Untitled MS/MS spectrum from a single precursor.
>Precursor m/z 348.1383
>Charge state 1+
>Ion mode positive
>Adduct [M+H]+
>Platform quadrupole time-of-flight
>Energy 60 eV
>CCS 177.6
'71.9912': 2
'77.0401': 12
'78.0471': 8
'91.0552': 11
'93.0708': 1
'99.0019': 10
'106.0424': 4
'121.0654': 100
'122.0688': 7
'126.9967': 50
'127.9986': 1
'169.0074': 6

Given [M+H]+, one obtains M = 348.1383 - 1.0073 = 347.1310 Da.
Elemental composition C17H21N3O3S (+1.9 ppm, RDBE 9), picked from 71 formulas within 10 ppm.
Interpreting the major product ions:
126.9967 C4H3N2OS+, loss of C13H19NO2
121.0654 C8H9O+, loss of C9H13N3O2S; methoxybenzyl
99.0019 C3H3N2S+, loss of C14H19NO3
91.0552 C7H7+, loss of C10H15N3O3S; benzyl/tropylium
77.0401 C6H5+, loss of C11H17N3O3S; phenyl
For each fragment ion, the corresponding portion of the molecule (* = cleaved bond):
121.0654 *Cc1ccc(OC)cc1
99.0019 *Nc1nc(*)cs1
91.0552 *Cc1ccc(*)cc1
77.0401 *c1ccc(*)cc1
Identified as COc1ccc(CCC(C)NC(=O)c2csc(NC(C)=O)n2)cc1 (molecular formula C17H21N3O3S).
